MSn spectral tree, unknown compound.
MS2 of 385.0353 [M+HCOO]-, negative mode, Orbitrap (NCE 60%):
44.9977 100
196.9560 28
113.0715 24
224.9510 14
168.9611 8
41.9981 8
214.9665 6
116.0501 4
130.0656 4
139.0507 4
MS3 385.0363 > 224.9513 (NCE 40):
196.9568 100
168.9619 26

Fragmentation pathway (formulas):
C16H15Cl2N2O5- -(C6H12N2O3)-> C10H3Cl2O2-
1. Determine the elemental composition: C15H14Cl2N2O3
2. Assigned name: (2S)-1-[2-(6,7-dichloro-1-benzofuran-3-yl)acetyl]pyrrolidine-2-carboxamide
3. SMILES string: NC(=O)C1CCCN1C(=O)Cc1coc2c(Cl)c(Cl)ccc12
